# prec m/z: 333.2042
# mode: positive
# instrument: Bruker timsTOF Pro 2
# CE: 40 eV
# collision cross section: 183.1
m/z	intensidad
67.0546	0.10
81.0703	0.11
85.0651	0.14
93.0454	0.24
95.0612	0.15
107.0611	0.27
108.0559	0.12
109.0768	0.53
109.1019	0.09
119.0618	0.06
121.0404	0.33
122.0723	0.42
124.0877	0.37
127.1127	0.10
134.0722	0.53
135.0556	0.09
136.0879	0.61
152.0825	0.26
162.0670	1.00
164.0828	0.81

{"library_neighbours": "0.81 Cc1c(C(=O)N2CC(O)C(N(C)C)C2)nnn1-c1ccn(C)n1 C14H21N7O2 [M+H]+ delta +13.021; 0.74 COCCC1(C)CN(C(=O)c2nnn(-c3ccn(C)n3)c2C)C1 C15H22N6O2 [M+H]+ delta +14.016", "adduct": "[M+H]+", "formula": "C16H24N6O2", "fragments": "85.0651 C5H9O+; 81.0703 C6H9+; 67.0546 C5H7+", "groups": "amide, alcohol, pyrrolidine, pyrazole", "smiles": "Cc1c(C(=O)N2CCCC2(C)CCCO)nnn1-c1ccn(C)n1"}
